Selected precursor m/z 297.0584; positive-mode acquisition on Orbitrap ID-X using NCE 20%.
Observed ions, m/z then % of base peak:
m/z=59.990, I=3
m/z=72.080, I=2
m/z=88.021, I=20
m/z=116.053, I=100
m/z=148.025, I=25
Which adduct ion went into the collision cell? [M+H]+
Determine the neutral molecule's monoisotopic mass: 296.0509
Candidate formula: C10H20N2S4
Which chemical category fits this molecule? Amines
Best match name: disulfiram
SMILES: N(CC)(CC)C(=S)SSC(=S)N(CC)CC
